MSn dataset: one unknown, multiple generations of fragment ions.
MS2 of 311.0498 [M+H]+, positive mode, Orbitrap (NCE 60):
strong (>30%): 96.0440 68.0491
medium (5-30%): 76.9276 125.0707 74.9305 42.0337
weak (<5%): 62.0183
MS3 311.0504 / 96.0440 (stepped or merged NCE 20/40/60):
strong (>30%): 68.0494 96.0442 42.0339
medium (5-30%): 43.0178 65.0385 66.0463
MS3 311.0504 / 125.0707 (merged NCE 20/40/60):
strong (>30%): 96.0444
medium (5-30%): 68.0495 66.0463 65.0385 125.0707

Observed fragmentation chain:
C12H16BrN4O+, minus C7H10BrN3 gives C5H6NO+
C12H16BrN4O+, minus C6H7BrN2 gives C6H9N2O+
Write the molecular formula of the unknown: C12H15BrN4O. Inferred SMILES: Cc1cc(CN2CC(Cn3cc(Br)cn3)C2)on1.
